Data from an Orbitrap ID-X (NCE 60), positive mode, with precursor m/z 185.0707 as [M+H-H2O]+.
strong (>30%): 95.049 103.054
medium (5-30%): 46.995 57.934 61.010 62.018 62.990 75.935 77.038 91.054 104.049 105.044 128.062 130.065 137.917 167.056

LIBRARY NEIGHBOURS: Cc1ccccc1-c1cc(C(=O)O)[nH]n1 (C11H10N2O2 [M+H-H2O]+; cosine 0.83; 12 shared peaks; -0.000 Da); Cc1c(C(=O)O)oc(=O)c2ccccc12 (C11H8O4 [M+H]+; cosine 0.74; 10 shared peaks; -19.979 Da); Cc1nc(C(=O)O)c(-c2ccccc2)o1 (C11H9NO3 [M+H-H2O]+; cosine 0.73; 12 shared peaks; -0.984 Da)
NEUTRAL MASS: 202.0742
CANDIDATE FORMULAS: C11H10N2O2 (-1.2 ppm), C8H14ClF3 (+1.9 ppm), C6H11ClN6 (+3.0 ppm)
FORMULA: C11H10N2O2
FRAGMENTS: 77.038 C6H5+
SMILES: Cc1c(-c2ccccc2)n[nH]c1C(=O)O
